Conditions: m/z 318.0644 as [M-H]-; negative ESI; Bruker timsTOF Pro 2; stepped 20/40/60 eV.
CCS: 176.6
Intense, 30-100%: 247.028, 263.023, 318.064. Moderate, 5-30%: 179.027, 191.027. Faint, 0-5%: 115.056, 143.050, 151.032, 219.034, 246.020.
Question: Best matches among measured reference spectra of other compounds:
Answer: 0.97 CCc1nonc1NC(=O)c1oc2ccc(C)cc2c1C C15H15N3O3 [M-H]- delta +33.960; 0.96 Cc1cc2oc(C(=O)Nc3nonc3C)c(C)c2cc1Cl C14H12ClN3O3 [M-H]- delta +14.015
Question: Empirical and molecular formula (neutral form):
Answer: C15H14ClN3O3
Question: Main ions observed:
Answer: 191.027 C11H8ClO-; 179.027 C10H8ClO-
Question: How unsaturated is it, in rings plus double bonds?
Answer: 10
Question: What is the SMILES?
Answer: CCc1nonc1NC(=O)c1oc2cc(C)c(Cl)cc2c1C
Question: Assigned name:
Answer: 5-chloro-N-(4-ethyl-1,2,5-oxadiazol-3-yl)-3,6-dimethyl-1-benzofuran-2-carboxamide
